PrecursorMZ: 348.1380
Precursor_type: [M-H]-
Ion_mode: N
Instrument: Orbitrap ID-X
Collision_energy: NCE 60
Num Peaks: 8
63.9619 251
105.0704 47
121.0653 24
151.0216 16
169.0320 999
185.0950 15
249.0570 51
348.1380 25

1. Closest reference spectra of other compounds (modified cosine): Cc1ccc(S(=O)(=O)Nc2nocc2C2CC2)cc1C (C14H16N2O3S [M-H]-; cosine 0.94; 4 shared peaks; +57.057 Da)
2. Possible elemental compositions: C14H27ClF3NOS (-0.3 ppm), C17H23N3O3S (-2.1 ppm), C17H20FN3O4 (+4.3 ppm); 33 CHNOPSFCl formulas within 5 ppm
3. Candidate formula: C17H23N3O3S
4. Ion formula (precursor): C17H22N3O3S-
5. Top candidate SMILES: Cc1ccc(C)c(S(=O)(=O)Nc2cnn(CC3CCOCC3)c2)c1
